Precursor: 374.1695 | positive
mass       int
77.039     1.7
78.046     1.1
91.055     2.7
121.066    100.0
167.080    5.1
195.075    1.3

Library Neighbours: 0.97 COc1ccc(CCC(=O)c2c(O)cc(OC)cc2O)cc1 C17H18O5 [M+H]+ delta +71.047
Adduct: [M+H]+
Formula: C17H22F3N3O3
Fragments: 167.080 C6H10F3N2+
Diagnostic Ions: 91.055 = benzyl/tropylium
Smiles: c1(CN(C)C(=O)CN2CCN(CC(F)(F)F)C(=O)C2)ccc(OC)cc1
Instrument: Bruker timsTOF Pro 2
Collision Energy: 40 eV
Ccs: 184.2
